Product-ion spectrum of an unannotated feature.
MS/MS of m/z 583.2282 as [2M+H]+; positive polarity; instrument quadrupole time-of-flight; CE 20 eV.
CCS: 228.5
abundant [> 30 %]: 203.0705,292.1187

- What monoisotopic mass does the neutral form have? 291.1107
- Elemental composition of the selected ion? C30H35N2O10+
- Major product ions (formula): 292.1187 C15H18NO5+; 203.0705 C12H11O3+
- What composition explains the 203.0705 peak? C12H11O3+
- Identify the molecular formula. C15H17NO5
- Annotated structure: CC(NC(=O)C1CC1c1ccc2c(c1)OCCO2)C(=O)O
